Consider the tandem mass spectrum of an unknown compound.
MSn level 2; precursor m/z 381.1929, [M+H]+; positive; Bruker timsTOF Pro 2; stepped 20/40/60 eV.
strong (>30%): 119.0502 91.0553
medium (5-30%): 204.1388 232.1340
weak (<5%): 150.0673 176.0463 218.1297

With [M+H]+ as the ion type, we get M = 381.1929 - 1.0073 = 380.1856.
How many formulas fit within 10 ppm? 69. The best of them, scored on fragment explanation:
C14H24N10OS +0.3 ppm, 100%
C18H25FN4O4 -0.9 ppm, 100%
C21H24N4O3 +2.1 ppm, 100%
C19H29N2O4P -2.3 ppm, 100%
Candidate C21H24N4O3 preferred (+2.1 ppm, RDBE 12); candidates such as C14H24N10OS achieve the same coverage only with more heteroatom kinds.
How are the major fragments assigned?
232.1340 C14H18NO2+, loss of C7H7N3O
204.1388 C13H18NO+, loss of C8H7N3O2
119.0502 C8H7O+, loss of C13H18N4O2
91.0553 C7H7+, loss of C14H18N4O3
Observed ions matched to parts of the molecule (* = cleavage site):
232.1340 *C(=O)C(CC(C)C)NC(=O)c1ccccc1C
204.1388 *C(CC(C)C)NC(=O)c1ccccc1C
119.0502 *C(=O)c1ccccc1C
91.0553 *c1ccccc1C
Assigned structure CC(C)CC(NC(=O)c1ccccc1C)C(=O)Nc1cnc2onc(C)c2c1; molecular formula C21H24N4O3.
Stereochemistry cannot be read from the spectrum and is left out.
